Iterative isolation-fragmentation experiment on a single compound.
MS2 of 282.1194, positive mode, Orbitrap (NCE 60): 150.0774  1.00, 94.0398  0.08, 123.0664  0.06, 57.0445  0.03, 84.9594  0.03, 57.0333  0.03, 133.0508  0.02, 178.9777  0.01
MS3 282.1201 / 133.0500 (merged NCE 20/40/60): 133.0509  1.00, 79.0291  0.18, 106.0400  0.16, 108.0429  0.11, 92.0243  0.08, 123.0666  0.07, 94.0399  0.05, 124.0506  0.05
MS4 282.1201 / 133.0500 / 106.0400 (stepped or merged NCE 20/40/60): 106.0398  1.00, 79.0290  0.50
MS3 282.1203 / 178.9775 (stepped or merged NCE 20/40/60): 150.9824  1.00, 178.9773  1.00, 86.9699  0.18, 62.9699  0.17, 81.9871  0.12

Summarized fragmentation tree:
C11H16N5O4+, minus C6H7N5 gives C5H9O4+
adduct	[M+H]+
formula	C11H15N5O4
class	Nucleosides, nucleotides, and analogues > Purine nucleosides
smiles	CNc1ncnc2c1ncn2C1OC(CO)C(O)C1O
name	N6-Methyladenosine
